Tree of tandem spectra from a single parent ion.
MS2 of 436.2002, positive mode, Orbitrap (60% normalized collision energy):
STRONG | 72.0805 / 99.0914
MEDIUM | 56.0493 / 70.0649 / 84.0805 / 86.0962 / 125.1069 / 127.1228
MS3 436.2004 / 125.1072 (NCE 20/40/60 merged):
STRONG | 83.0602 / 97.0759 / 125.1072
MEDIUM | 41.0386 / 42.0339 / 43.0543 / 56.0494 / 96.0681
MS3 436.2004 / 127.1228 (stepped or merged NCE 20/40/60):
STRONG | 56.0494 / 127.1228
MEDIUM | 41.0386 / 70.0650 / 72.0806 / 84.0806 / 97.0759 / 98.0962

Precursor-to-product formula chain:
C20H30N5O4S+, minus C13H17N3O4S gives C7H13N2+
C20H30N5O4S+, minus C13H15N3O4S gives C7H15N2+
1. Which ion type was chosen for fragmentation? [M+H]+
2. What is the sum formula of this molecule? C20H29N5O4S
3. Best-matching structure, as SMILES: CCCN1CCN(S(=O)(=O)c2cc(-c3[nH]ncc3C(=O)N3CCCC3)oc2C)CC1
4. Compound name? 1-({2-METHYL-5-[4-(PYRROLIDINE-1-CARBONYL)-1H-PYRAZOL-5-YL]FURAN-3-YL}SULFONYL)-4-PROPYLPIPERAZINE
